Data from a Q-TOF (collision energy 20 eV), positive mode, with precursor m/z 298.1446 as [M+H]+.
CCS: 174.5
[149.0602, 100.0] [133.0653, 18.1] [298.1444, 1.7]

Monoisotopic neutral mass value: 297.1365
Molecular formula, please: C18H19NO3
Elemental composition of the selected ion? C18H20NO3+
Determine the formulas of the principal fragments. 149.0602 C9H9O2+; 133.0653 C9H9O+
Give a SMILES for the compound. Cc1ccc(C(=O)NCc2ccc3c(c2)OCCO3)c(C)c1
